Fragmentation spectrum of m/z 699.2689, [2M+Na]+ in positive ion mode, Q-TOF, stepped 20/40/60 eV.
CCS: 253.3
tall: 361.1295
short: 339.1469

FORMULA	C17H23ClN2O3
